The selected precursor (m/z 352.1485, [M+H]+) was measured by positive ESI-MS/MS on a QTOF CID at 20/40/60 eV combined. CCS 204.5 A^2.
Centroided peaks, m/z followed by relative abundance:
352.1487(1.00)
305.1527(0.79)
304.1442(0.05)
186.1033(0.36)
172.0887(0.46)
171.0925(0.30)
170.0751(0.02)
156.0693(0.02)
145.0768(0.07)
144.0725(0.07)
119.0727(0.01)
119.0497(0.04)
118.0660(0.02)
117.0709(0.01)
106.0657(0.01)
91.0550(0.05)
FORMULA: C20H21N3OS
SMILES: c1cc(-n2ccnc2)ccc1C(C)NC(=O)c1ccc(CSC)cc1
